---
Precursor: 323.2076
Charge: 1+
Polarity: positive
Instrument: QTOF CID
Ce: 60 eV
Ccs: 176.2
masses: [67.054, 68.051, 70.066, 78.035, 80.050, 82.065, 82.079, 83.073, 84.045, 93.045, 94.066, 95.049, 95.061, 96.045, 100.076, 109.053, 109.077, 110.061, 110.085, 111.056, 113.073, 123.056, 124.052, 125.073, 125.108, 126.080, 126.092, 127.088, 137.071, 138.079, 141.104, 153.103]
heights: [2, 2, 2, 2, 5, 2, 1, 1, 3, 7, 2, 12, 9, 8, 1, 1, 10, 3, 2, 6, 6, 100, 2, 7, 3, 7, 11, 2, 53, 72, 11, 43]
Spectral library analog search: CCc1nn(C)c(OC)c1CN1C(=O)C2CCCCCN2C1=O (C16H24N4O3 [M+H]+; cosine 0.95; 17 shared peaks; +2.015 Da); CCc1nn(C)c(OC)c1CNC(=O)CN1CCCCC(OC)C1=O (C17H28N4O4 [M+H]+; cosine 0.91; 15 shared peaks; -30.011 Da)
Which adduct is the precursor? [M+H]+
Which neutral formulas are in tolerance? C16H26N4O3 (-0.5 ppm), C9H26N10OS (-2.6 ppm), C13H27FN4O4 (-4.1 ppm), C12H22N10O (+7.8 ppm), C16H26F4N2 (-9.0 ppm); 18 CHNOPSFCl formulas within 10 ppm
What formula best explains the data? C16H26N4O3
Report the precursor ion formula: C16H27N4O3+
Fragment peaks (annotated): 153.103 C8H13N2O+; 141.104 C7H13N2O+; 138.079 C7H10N2O+; 137.071 C7H9N2O+; 126.092 C7H12NO+; 123.056 C6H7N2O+; 109.077 C6H9N2+; 95.049 C6H7O+
Identify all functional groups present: amide, lactam, methoxy, pyrazole
Suggested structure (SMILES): CCc1nn(C)c(OC)c1CNC(=O)C(CC)N1CCCC1=O
